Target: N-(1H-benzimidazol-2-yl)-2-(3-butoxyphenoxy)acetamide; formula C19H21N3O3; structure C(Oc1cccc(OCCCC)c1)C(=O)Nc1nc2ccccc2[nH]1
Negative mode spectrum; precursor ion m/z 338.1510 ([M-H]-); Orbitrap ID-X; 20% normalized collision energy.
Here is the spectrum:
132.056 4
165.091 14
172.051 36
280.145 8
338.150 100
